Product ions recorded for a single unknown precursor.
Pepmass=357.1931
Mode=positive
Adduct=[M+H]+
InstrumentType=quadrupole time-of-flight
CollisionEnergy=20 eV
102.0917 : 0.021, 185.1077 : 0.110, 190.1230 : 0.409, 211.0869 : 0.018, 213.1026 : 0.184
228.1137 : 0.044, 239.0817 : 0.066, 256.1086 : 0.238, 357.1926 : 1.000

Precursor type [M+H]+; M(neutral) = 357.1931 - 1.0073 = 356.1858 Da.
Candidates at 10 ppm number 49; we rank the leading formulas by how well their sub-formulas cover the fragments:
C10H26FN8O3P +2.4 ppm, 100%
C19H24N4O3 +2.8 ppm, 100%
C11H28N6O5S +4.6 ppm, 100%
C12H21FN10O2 +7.1 ppm, 100%
C12H24N10OS +0.8 ppm, 98%
Tied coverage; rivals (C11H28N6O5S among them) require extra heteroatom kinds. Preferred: C19H24N4O3, +2.8 ppm, RDBE 10.
The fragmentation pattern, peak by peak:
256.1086 C14H14N3O2+, loss of C5H11NO
239.0817 C14H11N2O2+, loss of C5H14N2O
228.1137 C13H14N3O+, loss of C6H11NO2
213.1026 C13H13N2O+, loss of C6H12N2O2
190.1230 C12H16NO+, loss of C7H9N3O2
185.1077 C12H13N2+, loss of C7H12N2O3
Proposed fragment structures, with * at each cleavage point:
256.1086 *C(C(=O)Nc1cc(C(N)=O)n(C)c1)c1ccccc1
239.0817 *C(=O)c1cc(NC(=O)C(*)c2ccccc2)cn1C
213.1026 *c1cc(NC(=O)C(*)c2ccccc2)cn1C
190.1230 *C(c1ccccc1)N1CCC(O)CC1
In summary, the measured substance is Cn1cc(NC(=O)C(c2ccccc2)N2CCC(O)CC2)cc1C(N)=O, of composition C19H24N4O3.
Isomers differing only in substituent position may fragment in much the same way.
